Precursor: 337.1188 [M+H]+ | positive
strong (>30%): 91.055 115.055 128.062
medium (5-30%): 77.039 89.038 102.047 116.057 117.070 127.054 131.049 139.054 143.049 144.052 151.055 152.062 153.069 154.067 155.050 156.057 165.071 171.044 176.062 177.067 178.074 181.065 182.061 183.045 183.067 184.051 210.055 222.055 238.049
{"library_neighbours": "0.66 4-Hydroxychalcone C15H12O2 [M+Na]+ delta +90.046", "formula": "C19H16N2O4", "fragments": "238.049 C14H8NO3+; 182.061 C12H8NO+; 171.044 C11H7O2+; 156.057 C11H8O+; 154.067 C11H8N+; 128.062 C10H8+; 115.055 C9H7+; 91.055 C7H7+", "smiles": "C#CCOc1ccccc1CN(C)C(=O)c1ncoc1-c1ccco1", "instrument": "Bruker timsTOF Pro 2", "collision_energy": "60 eV", "ccs": "170.4"}
